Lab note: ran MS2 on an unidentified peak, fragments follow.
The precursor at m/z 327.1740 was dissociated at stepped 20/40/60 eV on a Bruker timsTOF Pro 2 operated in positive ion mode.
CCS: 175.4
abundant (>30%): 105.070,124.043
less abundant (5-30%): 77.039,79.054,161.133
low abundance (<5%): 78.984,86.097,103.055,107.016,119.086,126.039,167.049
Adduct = [M+H]+
Neutral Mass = 326.1664
Precursor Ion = C16H27N2O3S+
Diagnostic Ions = 77.039 = phenyl
Formula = C16H26N2O3S
Rdbe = 5
Smiles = Cc1ccccc1C(CC(C)C)NC(=O)NCCS(C)(=O)=O
